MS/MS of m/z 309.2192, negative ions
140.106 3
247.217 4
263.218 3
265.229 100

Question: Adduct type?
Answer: [M-H]-
Question: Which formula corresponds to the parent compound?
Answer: C17H30N2O3
Question: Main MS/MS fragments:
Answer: 265.229 C16H29N2O-, 247.217 C16H27N2-
Question: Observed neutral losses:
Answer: CO2 (carbon dioxide) to 265.229
Question: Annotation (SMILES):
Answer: CC(NC(=O)C1(C(=O)O)CCCCCC1)C1CCN(C)CC1
Question: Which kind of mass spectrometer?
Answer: Bruker timsTOF Pro 2
Question: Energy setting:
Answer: 20 eV
Question: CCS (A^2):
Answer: 183.3
